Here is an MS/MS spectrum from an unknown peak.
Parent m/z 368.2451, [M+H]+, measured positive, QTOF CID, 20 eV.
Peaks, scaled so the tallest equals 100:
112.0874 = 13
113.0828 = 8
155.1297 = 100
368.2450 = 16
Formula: C21H29N5O
Smiles: CC(C)n1cnnc1CN(C)C(=O)NC1C2CCC1Cc1ccccc1C2
